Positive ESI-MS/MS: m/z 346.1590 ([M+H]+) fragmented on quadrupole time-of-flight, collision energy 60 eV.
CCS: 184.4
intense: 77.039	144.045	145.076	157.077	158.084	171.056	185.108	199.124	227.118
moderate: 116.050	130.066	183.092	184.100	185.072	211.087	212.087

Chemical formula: C18H23N3O2S. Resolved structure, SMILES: CC(C)(C)c1nn(-c2ccccc2)cc1C(=O)N1CCS(=O)CC1.
